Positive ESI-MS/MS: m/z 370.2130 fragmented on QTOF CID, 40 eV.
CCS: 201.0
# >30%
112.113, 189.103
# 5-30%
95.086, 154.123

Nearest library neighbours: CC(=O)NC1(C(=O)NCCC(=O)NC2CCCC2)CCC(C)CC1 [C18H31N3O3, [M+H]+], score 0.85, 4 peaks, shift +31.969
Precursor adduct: [M+H]+
Formula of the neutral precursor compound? C21H27N3O3
What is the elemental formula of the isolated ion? C21H28N3O3+
Annotate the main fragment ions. 189.103 C11H13N2O+; 154.123 C9H16NO+; 112.113 C7H14N+
Mass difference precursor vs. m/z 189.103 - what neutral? C10H15NO2
What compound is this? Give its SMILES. CC(=O)NC1(C(=O)Nc2cccc(-c3nc(C)c(C)o3)c2)CCC(C)CC1
